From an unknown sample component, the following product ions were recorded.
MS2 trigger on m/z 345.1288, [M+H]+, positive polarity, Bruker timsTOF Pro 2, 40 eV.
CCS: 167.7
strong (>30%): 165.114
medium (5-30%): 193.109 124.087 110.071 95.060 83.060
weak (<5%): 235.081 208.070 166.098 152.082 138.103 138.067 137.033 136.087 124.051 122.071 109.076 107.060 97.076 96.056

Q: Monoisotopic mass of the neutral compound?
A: 344.1209
Q: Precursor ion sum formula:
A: C13H16F3N6O2+
Q: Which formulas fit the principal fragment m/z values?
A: 193.109 C9H13N4O+, 138.103 C7H12N3+, 124.087 C6H10N3+, 124.051 C5H6N3O+, 110.071 C5H8N3+, 97.076 C5H9N2+, 95.060 C5H7N2+, 83.060 C4H7N2+
Q: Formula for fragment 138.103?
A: C7H12N3+
Q: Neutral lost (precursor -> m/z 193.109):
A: C4H3F3N2O
Q: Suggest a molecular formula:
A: C13H15F3N6O2
Q: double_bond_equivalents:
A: 8
Q: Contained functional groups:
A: lactam; tertiary amine; piperazine; pyrazole; trifluoromethyl
Q: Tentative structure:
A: Cn1cc(N2CCN(Cc3nc(CC(F)(F)F)no3)CC2=O)cn1
Q: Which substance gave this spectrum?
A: 1-(1-methyl-1H-pyrazol-4-yl)-4-{[3-(2,2,2-trifluoroethyl)-1,2,4-oxadiazol-5-yl]methyl}piperazin-2-one
